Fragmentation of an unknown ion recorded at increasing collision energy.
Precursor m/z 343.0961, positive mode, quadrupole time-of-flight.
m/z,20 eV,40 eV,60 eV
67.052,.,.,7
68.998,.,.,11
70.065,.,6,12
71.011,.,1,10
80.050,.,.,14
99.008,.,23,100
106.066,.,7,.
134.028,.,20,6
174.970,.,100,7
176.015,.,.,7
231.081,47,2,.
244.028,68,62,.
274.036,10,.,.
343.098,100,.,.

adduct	[M+H]+
formula	C14H18N2O6S
smiles	O=C(O)c1ccc(S(=O)(=O)N2CCCC2C(=O)N2CCCC2)o1
name	5-{[2-(pyrrolidine-1-carbonyl)pyrrolidin-1-yl]sulfonyl}furan-2-carboxylic acid
